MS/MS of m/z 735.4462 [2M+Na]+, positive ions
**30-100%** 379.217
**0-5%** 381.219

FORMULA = C19H30F2N2O2
INSTRUMENT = Bruker timsTOF Pro 2
COLLISION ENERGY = 20 eV
CCS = 264.2
